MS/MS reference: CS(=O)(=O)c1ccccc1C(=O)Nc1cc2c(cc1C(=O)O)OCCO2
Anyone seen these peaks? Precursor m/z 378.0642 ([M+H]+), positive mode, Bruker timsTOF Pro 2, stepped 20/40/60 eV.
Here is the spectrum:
ProductMz	360.0536	185.0093	183.0116	178.0502	151.9934	121.0285	109.0289	104.0255	91.0542	81.0328
RelativeIntensity	0.301	0.033	1.000	0.197	0.040	0.034	0.020	0.023	0.025	0.028
ion	C17H14NO6S+	-	C8H7O3S+	C9H8NO3+	C7H4O2S+	C7H5O2+	C6H5O2+	C7H4O+	C7H7+	-
